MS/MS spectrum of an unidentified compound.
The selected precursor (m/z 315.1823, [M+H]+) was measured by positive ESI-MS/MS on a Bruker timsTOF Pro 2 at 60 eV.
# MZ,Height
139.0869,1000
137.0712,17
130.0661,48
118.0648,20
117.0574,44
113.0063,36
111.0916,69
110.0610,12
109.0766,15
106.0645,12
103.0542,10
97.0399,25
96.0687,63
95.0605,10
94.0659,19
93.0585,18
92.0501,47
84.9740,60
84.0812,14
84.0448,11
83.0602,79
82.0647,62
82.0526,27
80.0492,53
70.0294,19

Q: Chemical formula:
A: C17H22N4O2
Q: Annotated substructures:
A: amide; urea; pyridine; pyrrolidine
Q: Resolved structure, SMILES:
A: O=C1N(CC(=O)N2CCCC2c2cccnc2)CCN1C1CC1
